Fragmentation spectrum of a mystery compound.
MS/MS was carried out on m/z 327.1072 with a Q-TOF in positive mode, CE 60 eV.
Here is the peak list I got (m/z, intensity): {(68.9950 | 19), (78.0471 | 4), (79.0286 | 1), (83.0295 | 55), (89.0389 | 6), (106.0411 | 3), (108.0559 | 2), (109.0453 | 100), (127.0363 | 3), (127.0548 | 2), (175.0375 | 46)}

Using [M+H]+, the arithmetic 327.1072 - 1.0073 gives 326.0999 Da for M.
formula_candidates=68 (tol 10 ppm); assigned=C14H13F3N4O2; error=+2.6 ppm; rdbe=9
Proposed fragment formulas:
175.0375 C8H6F3O+, loss of C6H8N4O
89.0389 C7H5+, loss of C7H9F3N4O2
68.9950 CF3+, loss of C13H14N4O2
Record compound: 6-[methyl({[3-(trifluoromethoxy)phenyl]methyl})amino]pyridazine-3-carboxamide [C14H13F3N4O2] CN(Cc1cccc(OC(F)(F)F)c1)c1ccc(C(N)=O)nn1
